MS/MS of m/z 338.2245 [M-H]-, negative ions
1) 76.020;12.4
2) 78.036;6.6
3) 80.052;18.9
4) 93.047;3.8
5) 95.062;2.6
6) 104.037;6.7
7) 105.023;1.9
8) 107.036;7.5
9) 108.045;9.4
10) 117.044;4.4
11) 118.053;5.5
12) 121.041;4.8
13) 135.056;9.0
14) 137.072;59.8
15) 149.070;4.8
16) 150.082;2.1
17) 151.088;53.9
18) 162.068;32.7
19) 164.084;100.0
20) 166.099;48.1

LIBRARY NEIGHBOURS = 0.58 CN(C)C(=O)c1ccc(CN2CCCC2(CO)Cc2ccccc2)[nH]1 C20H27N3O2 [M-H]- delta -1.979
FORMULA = C21H29N3O
PRECURSOR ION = C21H28N3O-
FRAGMENTS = 166.099 C8H12N3O-; 164.084 C8H10N3O-; 162.068 C8H8N3O-; 151.088 C8H11N2O-; 137.072 C7H9N2O-; 108.045 C6H6NO-; 80.052 C5H6N-; 76.020 C5H2N-
SMILES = CN(C)C(=O)c1ccc(CNC2CC(C)(C)CCc3ccccc32)[nH]1
INSTRUMENT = Bruker timsTOF Pro 2
COLLISION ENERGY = 60 eV
CCS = 187.8
